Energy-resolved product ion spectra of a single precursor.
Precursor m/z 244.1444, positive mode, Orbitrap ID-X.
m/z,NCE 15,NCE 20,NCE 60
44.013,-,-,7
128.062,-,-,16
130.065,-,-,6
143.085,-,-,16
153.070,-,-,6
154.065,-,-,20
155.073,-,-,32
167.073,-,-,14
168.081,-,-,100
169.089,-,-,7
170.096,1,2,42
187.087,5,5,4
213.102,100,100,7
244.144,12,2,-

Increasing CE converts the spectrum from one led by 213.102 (C13H13N2O+) to one led by 168.081 (C12H10N+).
Q: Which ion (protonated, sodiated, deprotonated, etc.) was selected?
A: [M+H]+
Q: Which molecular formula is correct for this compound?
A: C14H17N3O
Q: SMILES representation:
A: CNC1CCc2[nH]c3ccc(C(N)=O)cc3c2C1
Q: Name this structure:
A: Frovatriptan
